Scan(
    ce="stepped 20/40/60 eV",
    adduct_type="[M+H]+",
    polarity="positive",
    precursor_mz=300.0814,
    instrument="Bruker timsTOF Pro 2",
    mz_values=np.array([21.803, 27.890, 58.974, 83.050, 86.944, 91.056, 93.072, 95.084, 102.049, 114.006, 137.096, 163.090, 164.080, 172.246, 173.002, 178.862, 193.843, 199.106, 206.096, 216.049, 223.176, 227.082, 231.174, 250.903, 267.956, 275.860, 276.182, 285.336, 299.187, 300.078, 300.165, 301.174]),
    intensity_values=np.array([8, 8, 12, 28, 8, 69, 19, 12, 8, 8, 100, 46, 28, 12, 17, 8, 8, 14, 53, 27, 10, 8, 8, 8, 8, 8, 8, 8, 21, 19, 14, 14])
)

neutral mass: 299.0740
formula: C12H14FN3O3S
smiles: Cc1nc(CN(C)S(=O)(=O)c2c(C)cccc2F)no1
